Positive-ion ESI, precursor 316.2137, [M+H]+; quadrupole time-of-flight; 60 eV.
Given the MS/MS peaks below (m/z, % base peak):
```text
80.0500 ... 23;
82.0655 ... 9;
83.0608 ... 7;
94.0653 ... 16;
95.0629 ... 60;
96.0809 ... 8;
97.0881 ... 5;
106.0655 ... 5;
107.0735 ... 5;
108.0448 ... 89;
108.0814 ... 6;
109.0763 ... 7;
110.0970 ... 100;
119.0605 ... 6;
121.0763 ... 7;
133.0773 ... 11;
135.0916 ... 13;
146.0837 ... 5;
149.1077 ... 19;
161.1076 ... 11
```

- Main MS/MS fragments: 149.1077 C9H13N2+, 110.0970 C7H12N+, 108.0448 C6H6NO+, 94.0653 C6H8N+, 80.0500 C5H6N+
- m/z 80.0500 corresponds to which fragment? C5H6N+
- What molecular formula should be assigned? C17H25N5O
- Groups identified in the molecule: amide; tertiary amine; piperidine; pyrazole
- What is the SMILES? Cc1cc[nH]c1C(=O)NCC1CCCN(C)C1c1ccnn1C
